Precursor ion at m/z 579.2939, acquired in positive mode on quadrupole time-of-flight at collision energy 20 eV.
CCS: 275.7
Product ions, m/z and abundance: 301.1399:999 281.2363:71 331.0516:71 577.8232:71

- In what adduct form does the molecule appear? [2M+Na]+
- From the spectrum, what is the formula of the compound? C17H18N4
- Determine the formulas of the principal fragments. 301.1399 C17H18N4Na+
